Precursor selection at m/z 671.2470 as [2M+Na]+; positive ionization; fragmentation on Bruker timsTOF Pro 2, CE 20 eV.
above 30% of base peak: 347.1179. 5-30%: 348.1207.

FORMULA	C16H18F2N2O3
